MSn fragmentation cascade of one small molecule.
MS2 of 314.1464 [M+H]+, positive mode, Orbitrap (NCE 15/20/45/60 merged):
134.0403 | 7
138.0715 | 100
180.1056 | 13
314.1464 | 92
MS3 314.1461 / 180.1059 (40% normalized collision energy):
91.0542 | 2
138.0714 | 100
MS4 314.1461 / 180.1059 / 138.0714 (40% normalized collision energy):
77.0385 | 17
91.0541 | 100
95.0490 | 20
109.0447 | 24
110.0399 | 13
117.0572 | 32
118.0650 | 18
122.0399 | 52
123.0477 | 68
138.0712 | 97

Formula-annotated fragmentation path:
C18H18F2N3+, minus C8H5FN gives C10H13FN2+, minus C2H4N gives C8H9FN+
1. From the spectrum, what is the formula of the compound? C18H17F2N3
2. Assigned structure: N#Cc1ccc(CN2CCN(c3ccccc3F)CC2)c(F)c1
